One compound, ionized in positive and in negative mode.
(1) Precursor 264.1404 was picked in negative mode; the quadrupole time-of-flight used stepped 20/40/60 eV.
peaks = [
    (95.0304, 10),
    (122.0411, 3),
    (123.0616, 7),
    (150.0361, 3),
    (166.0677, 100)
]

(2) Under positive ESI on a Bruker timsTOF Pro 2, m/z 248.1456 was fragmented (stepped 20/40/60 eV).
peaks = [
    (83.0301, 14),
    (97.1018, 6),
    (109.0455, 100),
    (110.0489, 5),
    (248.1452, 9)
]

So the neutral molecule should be 265.1477 from 264.1404 as [M-H]-, 265.1489 from 248.1456 as [M+H-H2O]+.
Formula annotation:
C15H20FNO2
Fragment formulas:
from the [M-H]- precursor, 166.0677 C9H9FNO-, 150.0361 C8H5FNO-, 95.0304 C6H4F-
Write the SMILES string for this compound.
C(NC(=O)CC1(O)CCCCC1)c1ccc(F)cc1
Title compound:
N-[(4-fluorophenyl)methyl]-2-(1-hydroxycyclohexyl)acetamide
